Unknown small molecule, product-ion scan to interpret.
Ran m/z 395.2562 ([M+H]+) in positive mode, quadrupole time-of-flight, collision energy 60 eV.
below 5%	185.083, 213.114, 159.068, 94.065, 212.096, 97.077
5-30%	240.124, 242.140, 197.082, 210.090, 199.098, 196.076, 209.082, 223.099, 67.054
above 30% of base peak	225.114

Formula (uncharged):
C22H30N6O
Can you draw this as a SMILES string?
C1CCCCCC(C(=O)N2CCC(c3nccc(-c4cncnc4)n3)CC2)C1N
